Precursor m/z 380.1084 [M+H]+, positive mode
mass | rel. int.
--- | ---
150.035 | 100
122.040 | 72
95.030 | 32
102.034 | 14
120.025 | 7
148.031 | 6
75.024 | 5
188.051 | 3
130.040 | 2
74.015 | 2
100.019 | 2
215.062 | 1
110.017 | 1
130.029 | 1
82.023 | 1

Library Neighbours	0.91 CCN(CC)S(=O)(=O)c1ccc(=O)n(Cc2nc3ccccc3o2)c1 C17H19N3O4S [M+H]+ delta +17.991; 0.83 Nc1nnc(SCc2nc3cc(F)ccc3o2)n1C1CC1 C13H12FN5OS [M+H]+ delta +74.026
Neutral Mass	379.1002
Candidate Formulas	C17H18FN3O4S (+2.4 ppm), C14H22ClF4NO2S (+4.0 ppm), C13H14FN9O2S (+9.5 ppm); 135 CHNOPSFCl formulas within 10 ppm
Formula	C17H18FN3O4S
Fragments	150.035 C8H5FNO+, 122.040 C7H5FN+, 120.025 C7H3FN+, 102.034 C7H4N+
Smiles	CCN(CC)S(=O)(=O)c1ccc(=O)n(Cc2nc3cc(F)ccc3o2)c1
Instrument	Bruker timsTOF Pro 2
Collision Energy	60 eV
Ccs	190.3
